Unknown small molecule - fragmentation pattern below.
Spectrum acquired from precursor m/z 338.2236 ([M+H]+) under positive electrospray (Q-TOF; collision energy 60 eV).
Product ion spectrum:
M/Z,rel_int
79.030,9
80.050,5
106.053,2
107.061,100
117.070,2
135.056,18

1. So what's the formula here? C21H27N3O
2. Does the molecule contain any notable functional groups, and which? amide, benzene ring, piperidine
3. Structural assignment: CC(C)c1ccc(C2CCCCN2C(=O)CCc2cnccn2)cc1
